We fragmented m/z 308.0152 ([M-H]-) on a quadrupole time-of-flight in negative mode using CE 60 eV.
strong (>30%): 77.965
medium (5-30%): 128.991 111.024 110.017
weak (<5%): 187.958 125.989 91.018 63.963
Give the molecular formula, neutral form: C11H13ClFNO4S
Can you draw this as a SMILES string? CC(C)C(NS(=O)(=O)c1c(F)cccc1Cl)C(=O)O
